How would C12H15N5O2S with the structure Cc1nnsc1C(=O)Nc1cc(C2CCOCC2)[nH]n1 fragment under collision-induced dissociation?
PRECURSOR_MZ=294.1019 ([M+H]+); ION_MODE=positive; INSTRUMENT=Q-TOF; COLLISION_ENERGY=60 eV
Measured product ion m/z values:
204.1137   14;
146.0703   17 C8H8N3+;
136.0518   25 C6H6N3O+;
133.0754   15 C8H9N2+;
122.0351   100 C5H4N3O+;
120.0555   20 C6H6N3+;
119.0612   19 C7H7N2+;
118.0527   21 C7H6N2+;
106.0650   23 C7H8N+;
105.0450   23 C6H5N2+;
104.0497   14 C7H6N+;
98.9898   30;
94.0644   13;
93.0579   18 C6H7N+;
92.0498   14 C6H6N+;
80.0488   20;
79.0543   22;
78.0332   13 C5H4N+;
77.0378   31;
70.9945   30
Collision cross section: 171.7
